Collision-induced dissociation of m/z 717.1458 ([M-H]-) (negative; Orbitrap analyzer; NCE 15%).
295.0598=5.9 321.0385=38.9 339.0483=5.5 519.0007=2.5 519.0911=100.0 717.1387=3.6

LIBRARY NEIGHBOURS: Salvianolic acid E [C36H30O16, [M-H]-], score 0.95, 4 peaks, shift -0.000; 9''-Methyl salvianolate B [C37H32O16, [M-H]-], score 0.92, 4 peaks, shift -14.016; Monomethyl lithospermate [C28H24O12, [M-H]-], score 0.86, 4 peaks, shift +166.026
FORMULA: C36H30O16
FRAGMENTS: 519.0911 C27H19O11-, 295.0598 C17H11O5-
CLASS: Phenylpropanoids and polyketides > 2-arylbenzofuran flavonoids
NP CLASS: Shikimates and Phenylpropanoids > Lignans
NAME: Salvianolic acid B
SMILES: O=C(C=Cc1ccc(O)c2c1C(C(=O)OC(Cc1ccc(O)c(O)c1)C(=O)O)C(c1ccc(O)c(O)c1)O2)OC(Cc1ccc(O)c(O)c1)C(=O)O
MAIN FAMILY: Lamiaceae
